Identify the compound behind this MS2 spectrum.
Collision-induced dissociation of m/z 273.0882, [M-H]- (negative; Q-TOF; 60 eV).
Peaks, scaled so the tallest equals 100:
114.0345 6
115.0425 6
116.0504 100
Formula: C14H14N2O4
Smiles: O=C(O)C1COCCN1C(=O)c1cccc2cc[nH]c12
Name: 4-(1H-indole-7-carbonyl)morpholine-3-carboxylic acid
